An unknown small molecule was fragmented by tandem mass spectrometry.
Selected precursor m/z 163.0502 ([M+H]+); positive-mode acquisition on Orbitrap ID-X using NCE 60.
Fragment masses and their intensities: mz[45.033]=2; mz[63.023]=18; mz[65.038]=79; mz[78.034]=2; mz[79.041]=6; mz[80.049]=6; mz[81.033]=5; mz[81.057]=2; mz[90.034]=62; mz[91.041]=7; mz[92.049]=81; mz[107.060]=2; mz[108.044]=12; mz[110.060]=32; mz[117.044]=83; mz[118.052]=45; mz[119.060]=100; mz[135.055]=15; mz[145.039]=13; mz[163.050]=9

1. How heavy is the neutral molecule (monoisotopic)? 162.0429
2. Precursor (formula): C8H7N2O2+
3. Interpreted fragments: 119.060 C7H7N2+; 118.052 C7H6N2+; 117.044 C7H5N2+
4. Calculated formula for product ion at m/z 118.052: C7H6N2+
5. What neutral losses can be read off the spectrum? CO2 (carbon dioxide) to 119.060; CH2O2 (formic acid (or H2O + CO)) to 117.044
6. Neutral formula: C8H6N2O2
7. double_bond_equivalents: 7
8. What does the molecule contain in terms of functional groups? carboxylic acid, pyridine
9. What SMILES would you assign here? c1ccnc2[nH]cc(C(=O)O)c12
